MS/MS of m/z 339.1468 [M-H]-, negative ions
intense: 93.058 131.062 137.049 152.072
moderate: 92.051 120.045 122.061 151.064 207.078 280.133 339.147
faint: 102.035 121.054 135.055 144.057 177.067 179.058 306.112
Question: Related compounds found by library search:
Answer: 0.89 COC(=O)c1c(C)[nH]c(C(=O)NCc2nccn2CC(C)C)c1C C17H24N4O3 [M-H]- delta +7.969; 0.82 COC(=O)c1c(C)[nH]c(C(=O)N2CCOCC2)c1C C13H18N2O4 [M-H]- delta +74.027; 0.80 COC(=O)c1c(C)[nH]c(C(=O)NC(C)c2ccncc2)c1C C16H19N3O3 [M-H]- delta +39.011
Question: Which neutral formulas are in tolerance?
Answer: C11H20N10OS (-0.4 ppm), C18H20N4O3 (+1.6 ppm), C16H17FN8 (-5.7 ppm), C10H25ClN8OS (-5.8 ppm); 50 CHNOPSFCl formulas within 10 ppm
Question: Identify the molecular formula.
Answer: C18H20N4O3
Question: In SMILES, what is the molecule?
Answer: COC(=O)c1c(C)[nH]c(C(=O)NCc2nc3ccccc3n2C)c1C
Question: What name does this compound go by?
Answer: methyl 2,4-dimethyl-5-{[(1-methyl-1H-1,3-benzodiazol-2-yl)methyl]carbamoyl}-1H-pyrrole-3-carboxylate
Question: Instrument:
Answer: Bruker timsTOF Pro 2
Question: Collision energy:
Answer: 40 eV
Question: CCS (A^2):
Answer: 188.9
